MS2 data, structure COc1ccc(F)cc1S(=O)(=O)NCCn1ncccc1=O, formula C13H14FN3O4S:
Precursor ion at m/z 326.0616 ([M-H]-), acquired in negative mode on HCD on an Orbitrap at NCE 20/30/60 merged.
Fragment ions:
# dominant
95.0247 / 326.0607
# intermediate
81.0214 / 109.0407
# minor
82.0292
